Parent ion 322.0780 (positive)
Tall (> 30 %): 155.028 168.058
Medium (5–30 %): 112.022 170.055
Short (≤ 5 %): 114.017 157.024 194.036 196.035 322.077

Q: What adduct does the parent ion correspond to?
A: [M+H]+
Q: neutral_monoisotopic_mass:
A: 321.0703
Q: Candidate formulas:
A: C15H16ClN3OS (+1.4 ppm), C10H11ClF3N7 (-2.9 ppm), C9H18ClF2N3O3S (-5.7 ppm), C17H17Cl2NO (+6.2 ppm), C15H13ClFN3O2 (+8.4 ppm); 72 CHNOPSFCl formulas within 10 ppm
Q: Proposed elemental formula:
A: C15H16ClN3OS
Q: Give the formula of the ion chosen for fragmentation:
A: C15H17ClN3OS+
Q: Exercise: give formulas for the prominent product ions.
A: 168.058 C9H11ClN+; 155.028 C6H7N2OS+; 112.022 C5H6NS+
Q: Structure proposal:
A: Clc1ccc2c(c1)CCN(C(=O)NCc1ncc(C)s1)C2
Q: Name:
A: 6-chloro-N-[(5-methyl-1,3-thiazol-2-yl)methyl]-1,2,3,4-tetrahydroisoquinoline-2-carboxamide
Q: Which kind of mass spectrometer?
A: Bruker timsTOF Pro 2
Q: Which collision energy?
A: 20 eV
Q: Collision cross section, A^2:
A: 177.7
